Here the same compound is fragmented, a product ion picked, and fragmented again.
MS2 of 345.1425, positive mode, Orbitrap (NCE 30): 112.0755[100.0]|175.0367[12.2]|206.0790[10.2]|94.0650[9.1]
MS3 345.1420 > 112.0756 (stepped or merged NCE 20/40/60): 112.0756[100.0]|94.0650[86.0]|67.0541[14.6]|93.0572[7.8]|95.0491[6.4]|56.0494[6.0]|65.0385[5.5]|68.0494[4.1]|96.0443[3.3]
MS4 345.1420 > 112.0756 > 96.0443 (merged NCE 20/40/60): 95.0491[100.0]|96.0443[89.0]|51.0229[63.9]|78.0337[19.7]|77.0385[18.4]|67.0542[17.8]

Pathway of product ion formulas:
C16H20F3N2O3+ -(C10H10F3NO2)-> C6H10NO+ -(CH4)-> C5H6NO+
Ion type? [M+H]+
Q: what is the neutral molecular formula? C16H19F3N2O3
Suggested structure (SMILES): FC(F)(F)Oc1ccc(CN(C)C(=O)C2CC3OCCC3N2)cc1
